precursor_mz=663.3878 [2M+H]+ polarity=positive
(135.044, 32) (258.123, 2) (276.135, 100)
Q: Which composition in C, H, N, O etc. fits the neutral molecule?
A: C18H25N3O3
Q: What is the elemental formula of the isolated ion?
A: C36H51N6O6+
Q: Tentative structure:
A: CC(C)(C)OC(=O)c1ccc(CNc2nnc(C(C)(C)C)o2)cc1
Q: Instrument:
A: Bruker timsTOF Pro 2
Q: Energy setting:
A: 60 eV
Q: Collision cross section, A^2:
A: 271.9
